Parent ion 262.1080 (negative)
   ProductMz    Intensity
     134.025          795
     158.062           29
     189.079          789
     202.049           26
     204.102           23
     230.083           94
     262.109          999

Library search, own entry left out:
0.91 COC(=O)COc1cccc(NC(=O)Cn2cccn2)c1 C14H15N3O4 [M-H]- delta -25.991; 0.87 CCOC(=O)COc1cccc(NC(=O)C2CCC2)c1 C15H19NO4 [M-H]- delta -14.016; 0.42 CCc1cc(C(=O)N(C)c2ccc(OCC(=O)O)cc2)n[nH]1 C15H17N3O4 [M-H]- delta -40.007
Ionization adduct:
[M-H]-
Formulas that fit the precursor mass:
C14H17NO4 (-1.8 ppm), C8H18N5O3P (+2.1 ppm), C7H17N7O2S (-4.4 ppm), C5H16F3N7S (+4.9 ppm), C7H14F5N5 (-6.3 ppm); 15 CHNOPSFCl formulas within 10 ppm
Best-fit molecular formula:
C14H17NO4
Peak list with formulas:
230.083 C13H12NO3-, 189.079 C11H11NO2-, 134.025 C7H4NO2-
What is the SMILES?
COC(=O)COc1cccc(NC(=O)C2CCC2)c1
Instrument:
Bruker timsTOF Pro 2
Which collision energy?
20 eV
Collision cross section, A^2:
166.3
